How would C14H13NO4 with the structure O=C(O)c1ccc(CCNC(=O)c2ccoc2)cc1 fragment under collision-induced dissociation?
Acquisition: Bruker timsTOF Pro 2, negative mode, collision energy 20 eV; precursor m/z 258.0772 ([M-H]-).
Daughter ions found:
strong (>30%): 214.088 [C13H12NO2-] 258.077 [C14H12NO4-]
medium (5-30%): 67.019 [C4H3O-] 91.056 [C7H7-] 110.025 [C5H4NO2-] 135.045 [C8H7O2-]
weak (<5%): 146.060 [C9H8NO-]
Collision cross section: 167.6
